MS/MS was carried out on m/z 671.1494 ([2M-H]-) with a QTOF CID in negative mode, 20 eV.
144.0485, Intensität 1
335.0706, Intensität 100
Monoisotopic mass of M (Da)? 336.0780
Molecular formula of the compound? C15H16N2O5S
Structural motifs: carboxylic acid, sulfonamide, benzene ring, piperidine
Elucidated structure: O=C(O)C1CCCCN1S(=O)(=O)c1ccccc1-c1ccno1
